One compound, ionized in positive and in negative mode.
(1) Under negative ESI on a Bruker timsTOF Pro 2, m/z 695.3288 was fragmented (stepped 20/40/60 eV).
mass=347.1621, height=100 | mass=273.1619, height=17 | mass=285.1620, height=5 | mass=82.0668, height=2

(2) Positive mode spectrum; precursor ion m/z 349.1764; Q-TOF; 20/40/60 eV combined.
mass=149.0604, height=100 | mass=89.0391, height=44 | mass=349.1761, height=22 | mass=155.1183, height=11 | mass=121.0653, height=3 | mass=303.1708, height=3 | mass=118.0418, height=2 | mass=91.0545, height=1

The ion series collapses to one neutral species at 348.1680 from 695.3288 as [2M-H]-, 348.1691 from 349.1764 as [M+H]+.
Q: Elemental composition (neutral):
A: C18H24N2O5
Q: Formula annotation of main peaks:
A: from the [M+H]+ precursor, 155.1183 C8H15N2O+, 149.0604 C9H9O2+, 121.0653 C8H9O+, 89.0391 C7H5+
Q: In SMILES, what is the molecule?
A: COCc1ccc(C(=O)N2CCN(C3(C(=O)O)CCOC3)CC2)cc1
Q: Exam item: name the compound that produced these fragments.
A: 3-{4-[4-(methoxymethyl)benzoyl]piperazin-1-yl}oxolane-3-carboxylic acid
